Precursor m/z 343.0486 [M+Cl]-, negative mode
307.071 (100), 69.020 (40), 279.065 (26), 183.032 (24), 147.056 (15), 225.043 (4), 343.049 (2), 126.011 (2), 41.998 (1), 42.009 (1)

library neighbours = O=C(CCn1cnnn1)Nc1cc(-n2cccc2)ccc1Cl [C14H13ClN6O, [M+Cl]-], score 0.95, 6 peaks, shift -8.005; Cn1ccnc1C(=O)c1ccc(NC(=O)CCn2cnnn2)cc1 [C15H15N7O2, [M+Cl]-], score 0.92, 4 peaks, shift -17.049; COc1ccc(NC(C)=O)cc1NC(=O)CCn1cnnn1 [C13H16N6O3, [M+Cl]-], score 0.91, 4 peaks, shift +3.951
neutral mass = 308.0789
formula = C12H13ClN6O2
precursor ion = C12H13Cl2N6O2-
neutral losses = ClH (hydrogen chloride) to 307.071
rdbe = 9
smiles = CNC(=O)c1cc(NC(=O)CCn2cnnn2)ccc1Cl
instrument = Orbitrap ID-X
collision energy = stepped or merged NCE 15/20/60
